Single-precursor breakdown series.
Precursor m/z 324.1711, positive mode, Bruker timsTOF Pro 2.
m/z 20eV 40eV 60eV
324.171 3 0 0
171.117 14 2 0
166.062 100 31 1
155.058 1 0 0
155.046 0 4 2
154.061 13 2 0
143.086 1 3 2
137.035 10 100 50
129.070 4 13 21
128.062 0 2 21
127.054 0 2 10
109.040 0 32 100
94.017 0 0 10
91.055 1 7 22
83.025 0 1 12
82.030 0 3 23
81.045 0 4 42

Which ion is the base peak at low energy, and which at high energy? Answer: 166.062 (C7H8N3O2+) and 109.040 (C5H5N2O+), respectively.
- Determine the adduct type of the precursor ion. [M+H]+
- Proposed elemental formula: C19H21N3O2
- Proposed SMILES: COc1ccc(C(=O)N2CC3(CCCC3)C2c2ccccc2)nn1
